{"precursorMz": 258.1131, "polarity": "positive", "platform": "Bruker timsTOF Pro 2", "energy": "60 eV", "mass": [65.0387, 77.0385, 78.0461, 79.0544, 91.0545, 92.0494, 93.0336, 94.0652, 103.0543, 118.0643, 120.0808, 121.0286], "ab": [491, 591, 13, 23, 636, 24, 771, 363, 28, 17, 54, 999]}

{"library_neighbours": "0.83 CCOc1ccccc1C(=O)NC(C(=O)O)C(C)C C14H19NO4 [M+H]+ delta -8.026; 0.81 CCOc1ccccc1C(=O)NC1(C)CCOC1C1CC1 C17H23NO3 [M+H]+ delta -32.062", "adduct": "[M+H]+", "formula": "C15H15NO3", "diagnostic_ions": "77.0385 = phenyl", "smiles": "O(CCO)c1ccccc1C(=O)Nc1ccccc1"}
